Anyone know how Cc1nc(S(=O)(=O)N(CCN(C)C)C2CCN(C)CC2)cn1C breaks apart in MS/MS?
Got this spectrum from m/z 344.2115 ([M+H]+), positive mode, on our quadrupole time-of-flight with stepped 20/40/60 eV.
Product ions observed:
98.097/1.00 C6H12N+
344.212/0.94 C15H30N5O2S+
299.154/0.22 C13H23N4O2S+
70.066/0.11 C4H8N+
96.081/0.11 C6H10N+
72.081/0.08 C4H10N+
